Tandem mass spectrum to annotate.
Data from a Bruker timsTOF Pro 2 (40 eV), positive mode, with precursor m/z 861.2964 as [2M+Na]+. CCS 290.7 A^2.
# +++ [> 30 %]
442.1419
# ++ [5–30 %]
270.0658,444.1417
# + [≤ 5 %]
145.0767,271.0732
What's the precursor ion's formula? C42H42N14NaO2S2+. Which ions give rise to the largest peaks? 442.1419 C21H21N7NaOS+. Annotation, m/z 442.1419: C21H21N7NaOS+. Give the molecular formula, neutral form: C21H21N7OS. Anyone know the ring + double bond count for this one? 15. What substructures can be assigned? methoxy; thioether; benzene ring. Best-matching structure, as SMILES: C=CCn1c(SC(C)c2nnnn2-c2ccccc2)nnc1-c1ccc(OC)cc1.
